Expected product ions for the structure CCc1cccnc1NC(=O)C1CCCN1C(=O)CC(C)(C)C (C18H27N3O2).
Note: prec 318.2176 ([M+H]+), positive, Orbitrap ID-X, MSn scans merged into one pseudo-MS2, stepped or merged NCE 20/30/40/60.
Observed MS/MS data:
high, above 30% of base peak:
70.0650 196.1332 318.2175
mid, 5-30%:
57.0698 68.0494 110.0600 123.0916 168.1383 220.1446
low, below 5%:
43.0179 99.0804 106.0651 139.0628 140.0706 166.0975 209.1398
